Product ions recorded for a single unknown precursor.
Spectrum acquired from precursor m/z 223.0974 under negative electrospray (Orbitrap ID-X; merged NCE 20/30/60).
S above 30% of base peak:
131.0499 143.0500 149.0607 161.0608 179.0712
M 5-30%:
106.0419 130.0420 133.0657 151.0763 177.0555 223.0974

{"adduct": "[M-H]-", "formula": "C12H16O4", "class": "Phenylpropanoids and polyketides > Cinnamyl alcohols", "name": "Sordariol", "smiles": "CC(O)C(O)C=Cc1cccc(O)c1CO", "main_genus": "Sordaria"}
